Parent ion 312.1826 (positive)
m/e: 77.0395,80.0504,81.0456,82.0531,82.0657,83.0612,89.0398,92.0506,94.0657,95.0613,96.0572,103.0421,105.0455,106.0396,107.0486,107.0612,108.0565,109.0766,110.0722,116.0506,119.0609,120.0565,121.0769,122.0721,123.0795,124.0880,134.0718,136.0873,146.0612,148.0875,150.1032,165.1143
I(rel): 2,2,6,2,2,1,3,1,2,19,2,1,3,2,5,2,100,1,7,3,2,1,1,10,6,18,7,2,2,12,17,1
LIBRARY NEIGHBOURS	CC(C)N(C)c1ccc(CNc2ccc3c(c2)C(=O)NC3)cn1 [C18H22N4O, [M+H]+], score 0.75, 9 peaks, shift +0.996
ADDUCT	[M+H]+
CANDIDATE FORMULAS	C17H21N5O (+2.3 ppm), C15H26N3O2P (-3.0 ppm), C13H29NO5S (-4.2 ppm); 21 CHNOPSFCl formulas within 10 ppm
FORMULA	C17H21N5O
FRAGMENTS	150.1032 C8H12N3+; 148.0875 C8H10N3+; 124.0880 C6H10N3+; 108.0565 C5H6N3+; 95.0613 C5H7N2+
SMILES	COc1cc(CNC2CCN(c3cnn(C)c3)C2)ccc1C#N
INSTRUMENT	Bruker timsTOF Pro 2
COLLISION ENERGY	60 eV
CCS	171.5
